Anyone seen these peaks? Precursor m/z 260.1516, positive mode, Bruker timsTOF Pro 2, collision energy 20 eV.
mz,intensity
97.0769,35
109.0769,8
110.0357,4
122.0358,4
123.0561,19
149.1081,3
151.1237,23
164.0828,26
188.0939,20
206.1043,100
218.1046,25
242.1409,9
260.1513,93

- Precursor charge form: [M+H]+
- How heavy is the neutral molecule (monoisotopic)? 259.1433
- Predicted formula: C13H17N5O
- Product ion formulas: 242.1409 C13H16N5+, 218.1046 C10H12N5O+, 206.1043 C9H12N5O+, 188.0939 C9H10N5+, 164.0828 C8H10N3O+, 123.0561 C6H7N2O+, 109.0769 C6H9N2+, 97.0769 C5H9N2+
- List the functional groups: amide, pyrazole
- Molecular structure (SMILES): Cc1cc(C(=O)Nc2ccnn2CC2CC2)n(C)n1
